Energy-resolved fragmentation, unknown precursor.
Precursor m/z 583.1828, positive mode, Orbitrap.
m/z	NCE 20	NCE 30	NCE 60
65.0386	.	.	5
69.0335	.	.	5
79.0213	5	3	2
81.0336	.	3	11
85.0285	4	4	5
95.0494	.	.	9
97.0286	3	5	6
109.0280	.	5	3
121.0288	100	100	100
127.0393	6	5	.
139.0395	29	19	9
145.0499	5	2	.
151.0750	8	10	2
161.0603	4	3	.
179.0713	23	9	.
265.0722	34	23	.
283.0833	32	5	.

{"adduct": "[M+H-H2O]+", "fragments": "283.0833 C13H15O7+, 265.0722 C13H13O6+, 179.0713 C10H11O3+, 139.0395 C7H7O3+, 121.0288 C7H5O2+, 81.0336 C5H5O+", "formula": "C30H32O13", "class": "Lipids and lipid-like molecules > Prenol lipids", "np_class": "Terpenoids / Monoterpenoids", "smiles": "CC12CC3(O)OC(O1)C1(COC(=O)c4ccccc4)C3CC21OC1OC(COC(=O)c2ccc(O)cc2)C(O)C(O)C1O", "name": "mudanpioside C"}
